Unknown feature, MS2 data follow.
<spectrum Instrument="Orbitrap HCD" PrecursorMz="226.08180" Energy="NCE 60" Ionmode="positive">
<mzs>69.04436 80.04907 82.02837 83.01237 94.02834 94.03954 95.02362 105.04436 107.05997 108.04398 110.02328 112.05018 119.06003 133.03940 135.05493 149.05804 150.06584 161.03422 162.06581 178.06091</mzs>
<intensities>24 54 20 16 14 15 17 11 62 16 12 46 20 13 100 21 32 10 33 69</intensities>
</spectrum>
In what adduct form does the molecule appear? [M+H]+
Which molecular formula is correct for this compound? C9H11N3O4
Structure, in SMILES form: N=c1ccn2c(n1)OC1C(O)C(CO)OC12
